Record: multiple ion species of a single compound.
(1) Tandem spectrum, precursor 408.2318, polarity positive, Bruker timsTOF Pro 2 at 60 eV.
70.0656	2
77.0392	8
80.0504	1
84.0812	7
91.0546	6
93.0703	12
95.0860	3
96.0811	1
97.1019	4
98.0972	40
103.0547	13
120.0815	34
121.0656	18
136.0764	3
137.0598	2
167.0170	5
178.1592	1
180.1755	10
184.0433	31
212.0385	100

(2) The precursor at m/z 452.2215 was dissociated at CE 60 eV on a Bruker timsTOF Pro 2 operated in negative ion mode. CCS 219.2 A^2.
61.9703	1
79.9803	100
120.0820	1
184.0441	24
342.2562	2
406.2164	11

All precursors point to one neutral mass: 407.2245 from 408.2318 as [M+H]+, 407.2233 from 452.2215 as [M+HCOO]-.
Q: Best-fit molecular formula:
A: C21H33N3O3S
Q: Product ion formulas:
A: from the [M+HCOO]- precursor, 406.2164 C21H32N3O3S-; 184.0441 C8H10NO2S-; 79.9803 H2NO2S-
Q: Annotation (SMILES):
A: Cc1cc(S(N)(=O)=O)cc(C(=O)NC2CCN(CC3CCCCC3)CC2)c1C
Q: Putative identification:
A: N-[1-(cyclohexylmethyl)piperidin-4-yl]-2,3-dimethyl-5-sulfamoylbenzamide
